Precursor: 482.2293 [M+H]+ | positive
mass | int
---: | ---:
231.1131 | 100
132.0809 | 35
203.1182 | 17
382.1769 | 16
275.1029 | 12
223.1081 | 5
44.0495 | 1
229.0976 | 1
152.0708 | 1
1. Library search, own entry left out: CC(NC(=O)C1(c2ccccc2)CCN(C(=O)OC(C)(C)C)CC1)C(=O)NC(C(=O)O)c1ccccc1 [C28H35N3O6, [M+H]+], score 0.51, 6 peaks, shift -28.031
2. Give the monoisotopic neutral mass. 481.2213
3. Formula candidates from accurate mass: C26H31N3O6 (+1.5 ppm), C17H36N7O5PS (-3.3 ppm), C24H33F6NS (-3.7 ppm); 102 CHNOPSFCl formulas within 5 ppm
4. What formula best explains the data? C26H31N3O6
5. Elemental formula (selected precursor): C26H32N3O6+
6. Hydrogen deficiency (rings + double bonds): 13
7. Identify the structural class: Carboxylic acids and derivatives / Amino acids, peptides, and analogues
8. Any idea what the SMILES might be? CC(NC(=O)C1Cc2ccccc2CN1C(=O)OC(C)(C)C)C(=O)Nc1ccc2c(c1)OCCO2
9. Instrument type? Orbitrap ID-X
10. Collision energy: NCE 20%
